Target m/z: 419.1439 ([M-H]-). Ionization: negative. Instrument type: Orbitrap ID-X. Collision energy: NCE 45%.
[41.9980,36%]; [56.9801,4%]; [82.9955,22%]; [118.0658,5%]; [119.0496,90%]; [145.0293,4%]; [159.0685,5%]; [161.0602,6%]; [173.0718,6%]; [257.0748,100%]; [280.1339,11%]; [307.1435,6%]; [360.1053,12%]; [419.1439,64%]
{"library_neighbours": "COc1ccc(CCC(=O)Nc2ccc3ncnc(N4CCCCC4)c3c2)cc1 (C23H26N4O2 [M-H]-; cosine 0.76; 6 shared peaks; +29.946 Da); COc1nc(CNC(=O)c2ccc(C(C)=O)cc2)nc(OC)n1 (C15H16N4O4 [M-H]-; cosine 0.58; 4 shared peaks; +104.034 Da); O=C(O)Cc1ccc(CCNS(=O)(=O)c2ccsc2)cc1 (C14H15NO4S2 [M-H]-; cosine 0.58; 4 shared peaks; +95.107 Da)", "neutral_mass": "420.1508", "formula": "C24H24N2O3S", "fragments": "360.1053 C22H18NO2S-, 257.0748 C14H13N2OS-, 119.0496 C8H7O-, 82.9955 C4H3S-, 41.9980 CNO-", "rdbe": "14", "smiles": "COc1ccc(CCC(=O)Nc2ccc3c(c2)CN(C(=O)c2cccs2)CC3)cc1"}
